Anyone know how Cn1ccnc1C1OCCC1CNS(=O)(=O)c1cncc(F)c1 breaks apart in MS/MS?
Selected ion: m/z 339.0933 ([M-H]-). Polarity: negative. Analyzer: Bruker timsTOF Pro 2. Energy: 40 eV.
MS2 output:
LARGE (over 30%): 111.0370, 159.9881 [C5H3FNO2S-], 174.9989 [C5H4FN2O2S-]
MEDIUM (5 to 30%): 64.9716 [HO2S-], 96.0259 [C5H3FN-], 112.0204, 121.0770 [C7H9N2-], 339.0967
CCS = 175.4
